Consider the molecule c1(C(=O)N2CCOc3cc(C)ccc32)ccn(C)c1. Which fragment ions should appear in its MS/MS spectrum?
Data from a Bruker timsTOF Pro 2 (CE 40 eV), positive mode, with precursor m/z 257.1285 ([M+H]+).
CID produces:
strong (>30%): 108.045 [C6H6NO+]
medium (5-30%): 80.049 [C5H6N+] 120.081 [C8H10N+] 148.076 [C9H10NO+]
weak (<5%): 133.053 [C8H7NO+]
